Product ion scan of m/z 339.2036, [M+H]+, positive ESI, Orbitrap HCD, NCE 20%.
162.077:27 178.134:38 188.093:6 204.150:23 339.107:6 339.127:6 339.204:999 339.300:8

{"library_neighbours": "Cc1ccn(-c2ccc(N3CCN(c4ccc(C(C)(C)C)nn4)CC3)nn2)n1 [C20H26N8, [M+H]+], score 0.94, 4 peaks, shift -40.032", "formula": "C17H22N8", "fragments": "178.134 C10H16N3+", "smiles": "c1cc(C(C)(C)C)nnc1N1CCN(c2ncnc3[nH]ncc23)CC1"}
